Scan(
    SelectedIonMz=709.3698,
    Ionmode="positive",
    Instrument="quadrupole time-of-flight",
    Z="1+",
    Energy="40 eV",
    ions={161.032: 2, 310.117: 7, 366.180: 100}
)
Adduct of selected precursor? [2M+Na]+. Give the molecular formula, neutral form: C19H25N3O3. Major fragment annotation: 310.117 C15H17N3NaO3+. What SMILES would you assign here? CC(C)(C)c1noc(CCCC(=O)N2CCc3ccc(O)cc3C2)n1.
